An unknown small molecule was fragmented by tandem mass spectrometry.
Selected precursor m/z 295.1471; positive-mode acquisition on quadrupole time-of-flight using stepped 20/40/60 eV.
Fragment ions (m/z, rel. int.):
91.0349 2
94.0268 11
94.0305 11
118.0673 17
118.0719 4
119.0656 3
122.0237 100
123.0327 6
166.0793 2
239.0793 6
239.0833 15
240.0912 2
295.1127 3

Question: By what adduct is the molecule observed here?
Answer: [M+H]+
Question: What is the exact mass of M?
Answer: 294.1402
Question: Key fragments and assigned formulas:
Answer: 239.0833 C11H15N2O2S+, 123.0327 C6H5NO2+, 122.0237 C6H4NO2+, 118.0673 C5H12NS+, 94.0268 C5H4NO+
Question: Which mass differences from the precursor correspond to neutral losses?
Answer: C4H8 (butene) to 239.0833
Question: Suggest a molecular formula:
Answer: C15H22N2O2S
Question: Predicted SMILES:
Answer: CC(C)(C)Oc1ccc(C(=O)N2CCCSCC2)cn1
Question: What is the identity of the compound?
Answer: 4-[6-(tert-butoxy)pyridine-3-carbonyl]-1,4-thiazepane
